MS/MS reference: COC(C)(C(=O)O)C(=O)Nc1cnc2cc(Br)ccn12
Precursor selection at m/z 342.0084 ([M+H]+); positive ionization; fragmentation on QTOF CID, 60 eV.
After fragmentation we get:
mz,I,Ion
118.053,294,C7H6N2+
155.945,409,
159.043,166,
184.971,1000,
196.971,175,C7H6BrN2+
211.982,564,C7H7BrN3+
237.961,253,C8H5BrN3O+
Ion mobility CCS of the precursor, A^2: 168.6
